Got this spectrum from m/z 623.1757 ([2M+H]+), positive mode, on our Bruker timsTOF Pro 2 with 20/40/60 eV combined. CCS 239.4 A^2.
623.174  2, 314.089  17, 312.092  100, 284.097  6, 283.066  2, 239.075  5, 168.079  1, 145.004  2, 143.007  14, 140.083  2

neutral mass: 311.0837
formula: C14H15ClFN3O2
groups: lactam; tertiary amine; benzene ring; piperazine; aryl fluoride; aryl chloride
smiles: c1(CN2CCN3C(=O)C(=O)NCC3C2)cc(F)ccc1Cl
